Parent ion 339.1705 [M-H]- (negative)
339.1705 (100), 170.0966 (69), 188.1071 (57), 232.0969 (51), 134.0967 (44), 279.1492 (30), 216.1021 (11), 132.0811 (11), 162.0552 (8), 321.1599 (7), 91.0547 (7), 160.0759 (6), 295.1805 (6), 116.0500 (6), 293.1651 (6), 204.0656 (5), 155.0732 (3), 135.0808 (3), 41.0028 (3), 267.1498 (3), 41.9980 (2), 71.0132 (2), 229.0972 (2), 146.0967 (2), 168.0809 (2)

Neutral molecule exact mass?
340.1787
Provide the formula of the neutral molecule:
C20H24N2O3
Fragment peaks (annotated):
279.1492 C18H19N2O-; 232.0969 C13H14NO3-; 216.1021 C13H14NO2-; 188.1071 C12H14NO-; 170.0966 C12H12N-; 162.0552 C9H8NO2-; 134.0967 C9H12N-; 132.0811 C9H10N-
In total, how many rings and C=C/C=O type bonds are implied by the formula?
10
Compound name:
2-(benzylamino)-4-((2-ethyl-6-methylphenyl)amino)-4-oxobutanoic acid
Compound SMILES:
CCc1cccc(C)c1NC(=O)CC(NCc1ccccc1)C(=O)O
MS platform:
Orbitrap ID-X
Collision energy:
stepped or merged NCE 20/30/60
